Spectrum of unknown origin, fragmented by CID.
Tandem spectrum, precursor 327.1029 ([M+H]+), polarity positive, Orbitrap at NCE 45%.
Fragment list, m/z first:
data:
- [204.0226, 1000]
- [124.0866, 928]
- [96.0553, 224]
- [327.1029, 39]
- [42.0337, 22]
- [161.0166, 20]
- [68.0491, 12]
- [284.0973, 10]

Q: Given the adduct [M+H]+, what is the neutral mass? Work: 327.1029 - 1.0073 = 326.0956 Da.
Exam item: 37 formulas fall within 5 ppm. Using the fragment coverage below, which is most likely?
C10H17F2N4O4P +0.2 ppm, 100%
C11H17ClF2N4O3 -0.3 ppm, 100%
C9H13F3N6O4 +1.8 ppm, 100%
C15H14N6OS +2.0 ppm, 100%
Coverage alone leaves C15H14N6OS and C9H13F3N6O4 tied. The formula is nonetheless C15H14N6OS (+2.0 ppm, RDBE 12).
Candidate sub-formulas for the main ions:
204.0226 C9H6N3OS+, loss of C6H9N3
124.0866 C6H10N3+, loss of C9H5N3OS
96.0553 C4H6N3+, loss of C11H9N3OS
Portions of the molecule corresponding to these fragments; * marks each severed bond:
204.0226 *n1cnc2c(sc3ncccc32)c1=O
124.0866 *Cc1nn(CC)nc1C
This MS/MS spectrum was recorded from CCn1nc(C)c(Cn2cnc3c(sc4ncccc43)c2=O)n1, which has the formula C15H14N6OS.
